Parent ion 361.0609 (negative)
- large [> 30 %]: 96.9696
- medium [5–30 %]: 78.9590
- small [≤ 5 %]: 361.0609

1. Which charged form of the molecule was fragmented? [M-H]-
2. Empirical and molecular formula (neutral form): C16H15N2O6P
3. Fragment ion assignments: 96.9696 H2O4P-, 78.9590 O3P-
4. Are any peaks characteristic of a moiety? 96.9696 = dihydrogen phosphate, 78.9590 = metaphosphate
5. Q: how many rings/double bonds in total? 11
6. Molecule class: Diphenylmethanes
7. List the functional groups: imide, phosphate, urea, benzene ring
8. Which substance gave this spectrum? Fosphenytoin
9. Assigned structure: O=C1NC(c2ccccc2)(c2ccccc2)C(=O)N1COP(=O)(O)O
10. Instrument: Orbitrap ID-X
11. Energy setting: 20% (normalized)
